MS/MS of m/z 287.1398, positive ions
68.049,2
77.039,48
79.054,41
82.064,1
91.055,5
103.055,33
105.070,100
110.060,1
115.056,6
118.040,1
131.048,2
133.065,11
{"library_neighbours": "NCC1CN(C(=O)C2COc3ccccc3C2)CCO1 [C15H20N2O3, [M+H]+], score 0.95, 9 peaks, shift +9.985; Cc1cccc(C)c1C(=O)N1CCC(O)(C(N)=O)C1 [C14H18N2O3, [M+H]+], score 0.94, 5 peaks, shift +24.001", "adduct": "[M+H]+", "formula": "C16H18N2O3", "diagnostic_ions": "91.055 = benzyl/tropylium; 77.039 = phenyl", "smiles": "Cc1noc(C)c1CC(=O)NC1CCOc2ccccc21", "instrument": "Bruker timsTOF Pro 2", "collision_energy": "60 eV", "ccs": "173.4"}
